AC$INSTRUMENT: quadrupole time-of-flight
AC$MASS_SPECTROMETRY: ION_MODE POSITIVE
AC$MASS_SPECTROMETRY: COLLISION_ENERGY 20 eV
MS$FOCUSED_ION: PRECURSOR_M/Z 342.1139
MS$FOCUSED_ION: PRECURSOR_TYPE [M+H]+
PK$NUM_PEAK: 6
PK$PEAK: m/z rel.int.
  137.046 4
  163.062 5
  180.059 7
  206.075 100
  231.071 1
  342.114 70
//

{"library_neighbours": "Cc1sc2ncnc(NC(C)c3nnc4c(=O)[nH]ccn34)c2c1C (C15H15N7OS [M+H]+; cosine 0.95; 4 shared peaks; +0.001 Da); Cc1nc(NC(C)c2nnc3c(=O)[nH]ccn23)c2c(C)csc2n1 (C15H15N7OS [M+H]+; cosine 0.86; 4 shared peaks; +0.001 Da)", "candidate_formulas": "C15H15N7OS (+2.2 ppm), C9H17ClF5N5O (+7.2 ppm), C14H14F3N5O2 (-9.8 ppm); 73 CHNOPSFCl formulas within 10 ppm", "formula": "C15H15N7OS", "rdbe": "12", "groups": "thiophene, pyrimidine", "smiles": "CCc1cc2c(NC(C)c3nnc4c(=O)[nH]ccn34)ncnc2s1"}
